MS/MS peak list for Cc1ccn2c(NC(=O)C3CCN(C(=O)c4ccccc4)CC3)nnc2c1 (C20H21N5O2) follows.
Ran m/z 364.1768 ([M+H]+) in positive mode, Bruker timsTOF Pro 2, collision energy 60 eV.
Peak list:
105.034;100|77.039;83|149.083;56|107.061;28|108.069;11|80.050;9
Ion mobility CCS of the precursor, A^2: 182.4
